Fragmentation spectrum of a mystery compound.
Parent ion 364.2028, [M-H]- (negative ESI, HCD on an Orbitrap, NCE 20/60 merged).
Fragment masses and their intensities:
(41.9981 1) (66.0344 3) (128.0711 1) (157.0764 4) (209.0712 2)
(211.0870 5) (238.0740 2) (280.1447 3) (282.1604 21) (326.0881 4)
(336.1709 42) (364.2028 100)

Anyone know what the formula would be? C22H27N3O2. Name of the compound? N-[5-(AZEPANE-1-CARBONYL)-2-METHYLQUINOLIN-7-YL]CYCLOBUTANECARBOXAMIDE. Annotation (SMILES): Cc1ccc2c(C(=O)N3CCCCCC3)cc(NC(=O)C3CCC3)cc2n1.
